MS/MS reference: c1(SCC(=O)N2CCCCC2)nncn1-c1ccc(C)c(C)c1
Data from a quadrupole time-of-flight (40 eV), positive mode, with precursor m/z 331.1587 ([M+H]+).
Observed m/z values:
dominant [30-100%]: m/z 246.0705 [C12H12N3OS+]; 218.0753 [C11H12N3S+]; 164.0536
intermediate [5-30%]: m/z 160.0999; 191.0648; 156.0812; 159.0920; 203.0521; 248.0674; 220.0726; 174.1034 [C10H12N3+]
minor [0-5%]: m/z 130.0687 [C6H12NS+]; 158.0640 [C7H12NOS+]; 190.0689; 185.0949; 84.0810 [C5H10N+]
